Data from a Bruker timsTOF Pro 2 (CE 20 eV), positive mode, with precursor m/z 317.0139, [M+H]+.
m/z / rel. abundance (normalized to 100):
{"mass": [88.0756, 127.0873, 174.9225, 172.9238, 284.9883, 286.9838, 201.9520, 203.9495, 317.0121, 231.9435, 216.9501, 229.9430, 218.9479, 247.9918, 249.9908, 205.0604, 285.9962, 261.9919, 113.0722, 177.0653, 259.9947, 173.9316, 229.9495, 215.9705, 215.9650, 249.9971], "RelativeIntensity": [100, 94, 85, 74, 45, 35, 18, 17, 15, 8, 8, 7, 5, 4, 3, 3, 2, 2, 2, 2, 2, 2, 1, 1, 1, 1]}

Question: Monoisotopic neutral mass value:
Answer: 316.0059
Question: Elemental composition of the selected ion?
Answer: C11H14BrN2O4+
Question: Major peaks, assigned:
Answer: 284.9883 C10H10BrN2O3+, 201.9520 C6H5BrNO2+, 172.9238 C5H2BrO2+, 127.0873 C6H11N2O+, 88.0756 C4H10NO+
Question: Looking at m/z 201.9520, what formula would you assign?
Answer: C6H5BrNO2+
Question: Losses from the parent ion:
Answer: CH4O (methanol) to 284.9883
Question: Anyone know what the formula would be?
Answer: C11H13BrN2O4
Question: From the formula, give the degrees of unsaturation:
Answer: 6
Question: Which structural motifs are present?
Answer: amide; lactam; methoxy; furan; aryl bromide
Question: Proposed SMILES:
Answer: O(C)CCN1CN(C(=O)c2ccc(Br)o2)CC1=O
